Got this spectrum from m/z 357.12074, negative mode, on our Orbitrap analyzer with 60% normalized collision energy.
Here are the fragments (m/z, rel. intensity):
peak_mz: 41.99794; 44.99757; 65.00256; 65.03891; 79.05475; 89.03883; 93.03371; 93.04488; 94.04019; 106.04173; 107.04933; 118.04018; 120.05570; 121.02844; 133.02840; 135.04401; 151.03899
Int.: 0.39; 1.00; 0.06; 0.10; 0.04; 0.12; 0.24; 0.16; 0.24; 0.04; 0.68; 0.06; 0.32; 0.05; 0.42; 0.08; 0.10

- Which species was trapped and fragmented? [M+HCOO]-
- Which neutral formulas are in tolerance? C16H16N4O3 (+1.0 ppm), C11H17ClN8O (+3.7 ppm), C15H21ClN2O3 (-4.9 ppm); 20 CHNOPSFCl formulas within 5 ppm
- Proposed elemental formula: C16H16N4O3
- Give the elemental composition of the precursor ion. C17H17N4O5-
- Annotate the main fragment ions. 106.04173 C5H4N3-; 44.99757 CHO2-; 41.99794 CNO-
- The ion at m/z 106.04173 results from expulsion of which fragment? C12H13NO5
- Unsaturation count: 11
- Substructures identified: amide; benzene ring; pyrimidine
- Give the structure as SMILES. O=C(Cc1ccc2c(c1)OCO2)N1CC(Nc2ccncn2)C1
- Proper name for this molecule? 2-(2H-1,3-benzodioxol-5-yl)-1-{3-[(pyrimidin-4-yl)amino]azetidin-1-yl}ethan-1-one
